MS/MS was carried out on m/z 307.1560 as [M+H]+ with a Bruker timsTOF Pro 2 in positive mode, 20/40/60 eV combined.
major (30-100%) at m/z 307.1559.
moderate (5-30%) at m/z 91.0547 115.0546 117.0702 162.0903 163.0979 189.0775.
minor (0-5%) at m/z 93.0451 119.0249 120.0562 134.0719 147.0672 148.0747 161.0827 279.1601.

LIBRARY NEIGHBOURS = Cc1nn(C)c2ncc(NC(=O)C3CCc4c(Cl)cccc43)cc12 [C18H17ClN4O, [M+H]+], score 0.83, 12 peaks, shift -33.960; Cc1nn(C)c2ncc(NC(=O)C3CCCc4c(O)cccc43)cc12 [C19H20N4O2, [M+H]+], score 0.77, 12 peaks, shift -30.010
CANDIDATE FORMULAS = C18H18N4O (+2.2 ppm), C14H23FO6 (+2.8 ppm), C13H24FN2O3P (-7.0 ppm), C15H24F2O2S (+7.2 ppm); 29 CHNOPSFCl formulas within 10 ppm
FORMULA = C18H18N4O
PRECURSOR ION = C18H19N4O+
RDBE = 12
SMILES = Cc1nn(C)c2ncc(NC(=O)C3(c4ccccc4)CC3)cc12
